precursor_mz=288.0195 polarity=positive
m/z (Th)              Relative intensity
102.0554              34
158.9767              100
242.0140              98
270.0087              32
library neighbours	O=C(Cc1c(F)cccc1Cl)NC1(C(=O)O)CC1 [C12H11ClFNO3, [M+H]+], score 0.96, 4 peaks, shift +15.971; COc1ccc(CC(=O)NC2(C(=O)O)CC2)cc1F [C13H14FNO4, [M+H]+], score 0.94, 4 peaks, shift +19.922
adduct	[M+H]+
candidate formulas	C12H11Cl2NO3 (+2.2 ppm), C8H4ClF2N7O (-4.1 ppm), C9H2FN9S (-5.5 ppm), C14H7FNO3P (-8.8 ppm); 48 CHNOPSFCl formulas within 10 ppm
formula	C12H11Cl2NO3
fragments	270.0087 C12H10Cl2NO2+, 242.0140 C11H10Cl2NO+, 158.9767 C7H5Cl2+, 102.0554 C4H8NO2+
neutral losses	H2O (water) to 270.0087; CH2O2 (formic acid (or H2O + CO)) to 242.0140
rdbe	7
smiles	O=C(Cc1c(Cl)cccc1Cl)NC1(C(=O)O)CC1
name	1-[2-(2,6-dichlorophenyl)acetamido]cyclopropane-1-carboxylic acid
instrument	Bruker timsTOF Pro 2
collision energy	20 eV
ccs	154.6
